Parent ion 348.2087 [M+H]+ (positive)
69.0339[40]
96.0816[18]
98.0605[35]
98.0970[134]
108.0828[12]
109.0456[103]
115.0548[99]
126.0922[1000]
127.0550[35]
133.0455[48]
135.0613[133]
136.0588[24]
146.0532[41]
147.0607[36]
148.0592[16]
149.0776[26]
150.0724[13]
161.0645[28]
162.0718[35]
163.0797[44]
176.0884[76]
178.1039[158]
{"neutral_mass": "347.2009", "formula": "C19H26FN3O2", "smiles": "c1cc(C2C(NC(=O)C(CC)N3CCCC3=O)CCN2C)ccc1F", "name": "N-[2-(4-fluorophenyl)-1-methylpyrrolidin-3-yl]-2-(2-oxopyrrolidin-1-yl)butanamide", "instrument": "Bruker timsTOF Pro 2", "collision_energy": "60 eV", "ccs": "184.1"}
